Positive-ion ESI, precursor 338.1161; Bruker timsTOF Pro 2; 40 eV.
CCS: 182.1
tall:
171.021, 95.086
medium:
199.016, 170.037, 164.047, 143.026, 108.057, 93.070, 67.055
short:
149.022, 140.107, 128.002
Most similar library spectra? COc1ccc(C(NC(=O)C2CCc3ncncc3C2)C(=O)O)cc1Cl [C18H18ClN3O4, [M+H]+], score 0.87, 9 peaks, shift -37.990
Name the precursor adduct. [M+H]+
Molecular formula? C17H20ClNO4
In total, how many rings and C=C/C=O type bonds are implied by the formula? 8
Inferred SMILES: COc1ccc(C(NC(=O)C2CCC=CCC2)C(=O)O)cc1Cl
State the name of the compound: 2-(3-chloro-4-methoxyphenyl)-2-[(cyclohept-4-en-1-yl)formamido]acetic acid
